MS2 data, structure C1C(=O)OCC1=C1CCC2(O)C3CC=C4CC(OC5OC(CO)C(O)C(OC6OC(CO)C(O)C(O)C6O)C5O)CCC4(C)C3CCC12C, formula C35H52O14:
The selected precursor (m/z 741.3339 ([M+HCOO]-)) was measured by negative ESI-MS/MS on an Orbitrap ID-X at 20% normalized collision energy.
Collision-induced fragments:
big peaks [over 30%]: 161.0454	179.0559	221.0661	263.0763	695.3282. mid-size peaks [5 to 30%]: 59.0136	71.0135	89.0242	101.0242	113.0242	119.0348	131.0347	143.0349.
